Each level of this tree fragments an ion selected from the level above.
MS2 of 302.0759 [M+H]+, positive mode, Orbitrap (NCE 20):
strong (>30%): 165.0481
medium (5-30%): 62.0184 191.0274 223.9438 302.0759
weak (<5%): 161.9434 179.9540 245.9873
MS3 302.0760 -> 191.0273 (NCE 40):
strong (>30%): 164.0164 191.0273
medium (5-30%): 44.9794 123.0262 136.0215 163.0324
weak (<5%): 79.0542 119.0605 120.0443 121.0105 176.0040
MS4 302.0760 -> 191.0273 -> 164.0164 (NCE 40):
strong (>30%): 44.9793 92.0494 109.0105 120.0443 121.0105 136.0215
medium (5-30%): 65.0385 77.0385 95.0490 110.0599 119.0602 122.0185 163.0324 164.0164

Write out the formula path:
C15H13FN3OS+ -(C6H6FN)-> C9H7N2OS+ -(CHN)-> C8H6NOS+
{"formula": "C15H12FN3OS", "name": "1-(4-fluorophenyl)-3-(6-methyl-1,3-benzothiazol-2-yl)urea", "smiles": "Cc1ccc2nc(NC(=O)Nc3ccc(F)cc3)sc2c1"}
